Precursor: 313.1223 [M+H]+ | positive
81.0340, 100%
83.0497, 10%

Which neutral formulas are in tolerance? C7H17F5N6S (-1.7 ppm), C14H20N2O4S (+2.1 ppm), C16H22Cl2N2 (-3.1 ppm), C12H22FO6P (+3.9 ppm), C17H16F4O (+4.2 ppm); 50 CHNOPSFCl formulas within 10 ppm. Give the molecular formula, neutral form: C14H20N2O4S. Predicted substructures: amide; sulfonamide; furan. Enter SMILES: CC1CC1C(=O)N1CC(CS(=O)(=O)NCc2ccco2)C1. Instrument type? Bruker timsTOF Pro 2. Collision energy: 40 eV. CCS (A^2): 170.4.
